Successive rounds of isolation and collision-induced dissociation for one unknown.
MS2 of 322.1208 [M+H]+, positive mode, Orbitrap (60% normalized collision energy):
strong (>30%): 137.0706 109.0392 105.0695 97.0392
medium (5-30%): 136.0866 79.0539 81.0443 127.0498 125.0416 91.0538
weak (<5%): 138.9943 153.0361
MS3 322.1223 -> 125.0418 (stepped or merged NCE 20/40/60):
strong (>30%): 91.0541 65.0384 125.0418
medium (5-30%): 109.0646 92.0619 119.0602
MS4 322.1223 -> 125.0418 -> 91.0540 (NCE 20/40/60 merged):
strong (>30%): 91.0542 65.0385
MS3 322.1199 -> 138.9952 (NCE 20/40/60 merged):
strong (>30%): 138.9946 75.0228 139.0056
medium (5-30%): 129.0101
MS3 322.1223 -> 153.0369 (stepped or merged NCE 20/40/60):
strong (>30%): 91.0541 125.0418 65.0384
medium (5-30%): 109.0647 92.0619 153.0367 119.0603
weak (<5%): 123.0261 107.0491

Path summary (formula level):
C15H20N3O3S+ -(C8H11N3O3)-> C7H9S+ -(H2S)-> C7H7+
C15H20N3O3S+ -(C7H11N3O2)-> C8H9OS+
State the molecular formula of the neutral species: C15H19N3O3S. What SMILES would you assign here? Cc1ccc(S(=O)(=O)NCCCn2ncccc2=O)c(C)c1.
